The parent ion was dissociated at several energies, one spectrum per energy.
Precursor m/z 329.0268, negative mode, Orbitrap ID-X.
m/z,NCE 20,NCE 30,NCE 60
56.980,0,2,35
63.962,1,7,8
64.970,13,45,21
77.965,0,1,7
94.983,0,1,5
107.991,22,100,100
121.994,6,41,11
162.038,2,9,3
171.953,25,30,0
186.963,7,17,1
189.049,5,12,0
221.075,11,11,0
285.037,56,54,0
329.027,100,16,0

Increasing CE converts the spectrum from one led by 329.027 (C12H13N2O5S2-) to one led by 107.991 (C5H2NS-).
1. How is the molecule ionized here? [M-H]-
2. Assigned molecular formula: C12H14N2O5S2
3. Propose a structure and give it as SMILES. COC1(C(=O)O)CCN(S(=O)(=O)c2ccc(C#N)s2)CC1
